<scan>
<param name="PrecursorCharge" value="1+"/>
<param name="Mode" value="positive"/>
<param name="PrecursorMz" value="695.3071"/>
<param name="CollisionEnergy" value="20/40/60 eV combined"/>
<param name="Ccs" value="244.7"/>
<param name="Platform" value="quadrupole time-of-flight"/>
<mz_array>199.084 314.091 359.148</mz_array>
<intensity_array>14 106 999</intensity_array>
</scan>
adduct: [2M+Na]+
neutral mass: 336.1586
formula: C19H20N4O2
smiles: c1cccc(NCc2nc(-c3cccc(C)c3)no2)c1C(=O)N(C)C
